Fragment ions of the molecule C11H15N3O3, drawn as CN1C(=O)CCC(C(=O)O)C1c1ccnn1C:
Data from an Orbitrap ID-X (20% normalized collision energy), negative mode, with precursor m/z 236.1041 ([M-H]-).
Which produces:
• 135.0920 / 100
• 236.1029 / 82
• 192.1132 / 44
• 81.0452 / 8
• 119.0608 / 4
• 44.9977 / 2
